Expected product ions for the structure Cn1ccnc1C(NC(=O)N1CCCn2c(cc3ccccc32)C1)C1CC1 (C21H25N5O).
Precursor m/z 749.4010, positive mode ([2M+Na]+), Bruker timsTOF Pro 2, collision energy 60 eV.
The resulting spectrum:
|| Mass || Rel. Int. (%) ||
|| 386.195 || 100 ||
|| 200.080 || 26 ||
|| 135.093 || 6 ||
Ion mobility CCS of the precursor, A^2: 268.4
